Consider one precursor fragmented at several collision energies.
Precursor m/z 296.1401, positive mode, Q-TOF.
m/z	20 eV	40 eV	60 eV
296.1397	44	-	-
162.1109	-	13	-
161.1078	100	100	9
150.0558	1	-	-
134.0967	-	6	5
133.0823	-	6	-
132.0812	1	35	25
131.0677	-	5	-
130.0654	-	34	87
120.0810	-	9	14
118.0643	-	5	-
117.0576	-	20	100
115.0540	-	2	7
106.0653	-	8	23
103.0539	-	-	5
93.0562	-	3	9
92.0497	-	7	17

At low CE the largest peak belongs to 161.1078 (C10H13N2+); by high CE, 117.0576 (C8H7N+) is largest.
{"adduct": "[M+H]+", "formula": "C17H17N3O2", "smiles": "c1cncc(C2CCN(Cc3cc(-c4ccco4)on3)C2)c1"}
